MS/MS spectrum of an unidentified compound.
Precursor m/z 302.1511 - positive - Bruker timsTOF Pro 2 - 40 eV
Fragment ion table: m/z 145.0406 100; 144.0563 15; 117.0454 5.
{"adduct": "[M+H]+", "formula": "C16H19N3O3", "smiles": "O=C(NC1CC(O)C12CCOCC2)c1c[nH]c2cccnc12"}
